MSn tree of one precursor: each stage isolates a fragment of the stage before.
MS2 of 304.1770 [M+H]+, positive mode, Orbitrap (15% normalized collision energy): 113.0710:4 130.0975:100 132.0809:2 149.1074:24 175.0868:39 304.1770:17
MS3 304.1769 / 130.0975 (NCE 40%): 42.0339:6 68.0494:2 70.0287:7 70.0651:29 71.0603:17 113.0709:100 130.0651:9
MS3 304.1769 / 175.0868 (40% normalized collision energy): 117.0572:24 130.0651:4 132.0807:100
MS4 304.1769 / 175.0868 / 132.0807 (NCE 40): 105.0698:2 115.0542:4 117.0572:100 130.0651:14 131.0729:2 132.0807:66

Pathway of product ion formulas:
C15H22N5O2+, minus C10H10N2O gives C5H12N3O+
C15H22N5O2+, minus C5H11N3O gives C10H11N2O+, minus CHNO gives C9H10N+
What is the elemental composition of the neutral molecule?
C15H21N5O2
Elucidated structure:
O=C(NCCN1CCNC1=O)NC1CCCc2cccnc21
